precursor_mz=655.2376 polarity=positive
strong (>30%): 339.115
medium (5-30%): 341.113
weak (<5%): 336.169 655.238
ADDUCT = [2M+Na]+
FORMULA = C17H20N2O2S
INSTRUMENT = Bruker timsTOF Pro 2
COLLISION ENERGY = 20 eV
CCS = 266.7
